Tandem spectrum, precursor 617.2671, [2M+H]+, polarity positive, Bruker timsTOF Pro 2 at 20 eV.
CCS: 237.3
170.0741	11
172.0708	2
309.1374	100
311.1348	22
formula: C16H21ClN2O2
groups: amide; benzene ring; aryl chloride
name: N-[1-(2-chlorophenyl)propan-2-yl]-2-[(2-methylcyclopropyl)formamido]acetamide
smiles: CC(Cc1ccccc1Cl)NC(=O)CNC(=O)C1CC1C
